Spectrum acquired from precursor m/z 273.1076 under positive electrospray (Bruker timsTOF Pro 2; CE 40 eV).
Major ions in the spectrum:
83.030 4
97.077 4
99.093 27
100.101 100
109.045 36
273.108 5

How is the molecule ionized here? [M+H]+
Exact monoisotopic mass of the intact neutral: 272.0995
What's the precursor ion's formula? C12H18FN2O2S+
Key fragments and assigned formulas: 109.045 C7H6F+; 100.101 C5H12N2+; 99.093 C5H11N2+
Assign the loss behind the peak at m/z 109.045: C5H12N2O2S
Do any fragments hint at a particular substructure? 109.045 = fluorobenzyl
What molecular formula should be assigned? C12H17FN2O2S
Note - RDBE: 5
Structure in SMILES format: Cc1cc(S(=O)(=O)N2CCN(C)CC2)ccc1F
